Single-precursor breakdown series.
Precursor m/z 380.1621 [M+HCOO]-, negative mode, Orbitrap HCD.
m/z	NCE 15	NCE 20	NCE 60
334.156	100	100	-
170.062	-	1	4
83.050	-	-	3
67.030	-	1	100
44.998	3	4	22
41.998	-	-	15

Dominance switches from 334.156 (C20H20N3O2-) to 67.030 (C3H3N2-) across the collision energy range.
Assign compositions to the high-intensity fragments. 334.156 C20H20N3O2-; 67.030 C3H3N2-; 41.998 CNO-
Proposed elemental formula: C20H21N3O2
Structure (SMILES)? N(C(=O)c1ccc2ccccc2c1)C1CC(Cn2ccnc2)CC1O
